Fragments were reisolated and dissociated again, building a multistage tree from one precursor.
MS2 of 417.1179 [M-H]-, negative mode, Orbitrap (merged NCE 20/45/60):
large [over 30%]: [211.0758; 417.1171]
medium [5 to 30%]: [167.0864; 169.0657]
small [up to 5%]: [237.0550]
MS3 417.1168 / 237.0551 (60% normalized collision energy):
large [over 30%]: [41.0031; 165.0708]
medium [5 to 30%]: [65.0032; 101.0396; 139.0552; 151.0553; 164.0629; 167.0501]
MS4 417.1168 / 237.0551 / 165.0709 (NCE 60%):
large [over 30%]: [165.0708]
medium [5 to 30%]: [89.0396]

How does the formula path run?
C21H21O9-, minus C6H12O6 gives C15H9O3-, minus C2O3 gives C13H9-
FORMULA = C21H22O9
CLASS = Phenylpropanoids and polyketides / Stilbenes
SMILES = O=C(OC1OC(CO)C(O)C(O)C1O)c1c(O)cc(O)cc1C=Cc1ccccc1
